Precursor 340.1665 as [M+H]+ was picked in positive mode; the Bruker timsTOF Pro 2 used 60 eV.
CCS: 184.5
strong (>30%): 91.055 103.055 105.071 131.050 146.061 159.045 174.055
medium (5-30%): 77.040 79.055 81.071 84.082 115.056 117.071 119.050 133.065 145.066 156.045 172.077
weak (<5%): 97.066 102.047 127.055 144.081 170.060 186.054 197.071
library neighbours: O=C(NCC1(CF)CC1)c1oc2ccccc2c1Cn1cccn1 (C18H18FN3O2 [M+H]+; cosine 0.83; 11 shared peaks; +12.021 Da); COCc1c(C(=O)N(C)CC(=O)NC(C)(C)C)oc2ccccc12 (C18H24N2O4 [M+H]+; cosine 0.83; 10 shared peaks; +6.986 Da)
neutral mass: 339.1583
formula: C19H21N3O3
fragments: 159.045 C10H7O2+; 131.050 C9H7O+; 103.055 C8H7+
smiles: CC1(C)COCC1NC(=O)c1oc2ccccc2c1Cn1cccn1
